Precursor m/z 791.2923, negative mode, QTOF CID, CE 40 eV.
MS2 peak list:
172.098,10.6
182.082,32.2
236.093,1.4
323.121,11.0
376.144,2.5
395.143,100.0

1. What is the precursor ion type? [2M-H]-
2. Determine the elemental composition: C19H22F2N2O5
3. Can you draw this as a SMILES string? O=C(O)CCN(C(=O)C1CC(=O)N(c2cc(F)cc(F)c2)C1)C1CCOCC1
